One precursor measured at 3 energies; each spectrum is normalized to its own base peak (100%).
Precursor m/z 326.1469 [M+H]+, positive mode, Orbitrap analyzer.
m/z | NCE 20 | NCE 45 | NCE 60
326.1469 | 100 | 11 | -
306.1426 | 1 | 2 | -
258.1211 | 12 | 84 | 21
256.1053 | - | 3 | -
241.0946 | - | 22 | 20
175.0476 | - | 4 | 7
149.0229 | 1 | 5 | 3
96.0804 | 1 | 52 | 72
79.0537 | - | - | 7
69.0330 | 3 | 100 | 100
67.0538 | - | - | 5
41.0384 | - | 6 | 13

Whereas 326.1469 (C16H19F3N3O+) is the most intense fragment under gentle conditions, 69.0330 (C4H5O+) prevails under harsh ones.
Top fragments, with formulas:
258.1211 C12H15F3N3+, 241.0946 C12H12F3N2+, 96.0804 C6H10N+, 69.0330 C4H5O+, 41.0384 C3H5+
Determine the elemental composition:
C16H18F3N3O
Canonical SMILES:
O=C(C1CC1)N1CCC2CN(c3ccc(C(F)(F)F)cn3)CC21
